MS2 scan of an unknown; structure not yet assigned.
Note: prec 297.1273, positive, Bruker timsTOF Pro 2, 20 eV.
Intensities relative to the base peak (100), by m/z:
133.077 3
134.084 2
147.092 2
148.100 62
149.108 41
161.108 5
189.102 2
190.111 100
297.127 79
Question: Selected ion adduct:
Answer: [M+H]+
Question: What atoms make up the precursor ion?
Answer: C14H21N2O3S+
Question: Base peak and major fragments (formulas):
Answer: 190.111 C11H14N2O+, 161.108 C10H13N2+, 149.108 C9H13N2+, 148.100 C9H12N2+, 133.077 C8H9N2+
Question: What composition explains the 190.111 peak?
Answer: C11H14N2O+
Question: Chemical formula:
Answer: C14H20N2O3S
Question: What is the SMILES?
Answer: CCCS(=O)(=O)CC(=O)N1CCN(C)c2ccccc21
